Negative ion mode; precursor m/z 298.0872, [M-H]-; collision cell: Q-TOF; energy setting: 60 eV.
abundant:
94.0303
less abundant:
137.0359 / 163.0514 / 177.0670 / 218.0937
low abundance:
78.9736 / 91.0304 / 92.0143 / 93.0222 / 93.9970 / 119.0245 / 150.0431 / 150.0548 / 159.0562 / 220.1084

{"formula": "C12H17N3O4S", "smiles": "c1(C(=O)NCC2CCN(S(C)(=O)=O)C2)cccnc1O"}
